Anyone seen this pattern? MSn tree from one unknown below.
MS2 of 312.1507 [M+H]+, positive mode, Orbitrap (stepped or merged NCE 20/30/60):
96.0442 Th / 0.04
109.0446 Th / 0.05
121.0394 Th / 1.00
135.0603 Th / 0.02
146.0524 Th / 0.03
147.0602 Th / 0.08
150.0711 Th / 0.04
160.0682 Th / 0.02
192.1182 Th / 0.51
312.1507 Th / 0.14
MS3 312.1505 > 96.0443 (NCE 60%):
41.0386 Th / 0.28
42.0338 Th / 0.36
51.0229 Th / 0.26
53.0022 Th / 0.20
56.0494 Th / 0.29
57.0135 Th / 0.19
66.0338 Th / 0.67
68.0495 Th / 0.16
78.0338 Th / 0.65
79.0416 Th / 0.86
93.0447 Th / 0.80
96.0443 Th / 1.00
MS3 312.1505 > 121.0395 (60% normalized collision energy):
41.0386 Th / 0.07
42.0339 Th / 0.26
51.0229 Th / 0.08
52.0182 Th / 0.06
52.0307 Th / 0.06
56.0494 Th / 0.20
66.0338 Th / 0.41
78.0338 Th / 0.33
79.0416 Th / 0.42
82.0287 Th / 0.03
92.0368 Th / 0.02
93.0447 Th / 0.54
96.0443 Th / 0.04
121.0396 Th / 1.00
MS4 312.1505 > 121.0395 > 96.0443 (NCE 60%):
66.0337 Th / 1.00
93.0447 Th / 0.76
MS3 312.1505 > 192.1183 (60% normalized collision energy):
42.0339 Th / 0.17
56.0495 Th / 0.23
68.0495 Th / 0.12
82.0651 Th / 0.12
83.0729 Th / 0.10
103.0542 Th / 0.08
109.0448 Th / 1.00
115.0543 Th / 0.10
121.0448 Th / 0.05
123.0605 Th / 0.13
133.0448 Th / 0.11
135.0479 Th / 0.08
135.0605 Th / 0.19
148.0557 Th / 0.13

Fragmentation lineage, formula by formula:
C18H19FN3O+ -(C13H13FN2)-> C5H6NO+
C18H19FN3O+ -(C12H14FN)-> C6H5N2O+
C18H19FN3O+ -(C6H4N2O)-> C12H15FN+
1. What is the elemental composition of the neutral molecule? C18H18FN3O
2. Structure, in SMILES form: O=C(Nc1ccncc1)N1CCC(=Cc2ccccc2F)CC1
